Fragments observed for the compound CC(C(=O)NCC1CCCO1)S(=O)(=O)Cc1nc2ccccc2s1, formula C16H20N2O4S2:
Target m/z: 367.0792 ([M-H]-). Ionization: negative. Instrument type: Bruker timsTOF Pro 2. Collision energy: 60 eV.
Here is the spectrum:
176.0553:0.03 | 162.0386:0.10 | 148.0231:1.00 | 147.0155:0.11 | 134.0077:0.32 | 102.0345:0.05 | 70.9848:0.05
CCS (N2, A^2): 182.8
